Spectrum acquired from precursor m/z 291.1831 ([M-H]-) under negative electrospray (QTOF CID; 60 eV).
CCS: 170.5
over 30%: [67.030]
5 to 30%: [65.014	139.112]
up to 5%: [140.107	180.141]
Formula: C15H24N4O2
Fragments: 67.030 C3H3N2-, 65.014 C3HN2-
Smiles: CC(Cn1cccn1)(NC(=O)C1CCCCCC1)C(N)=O
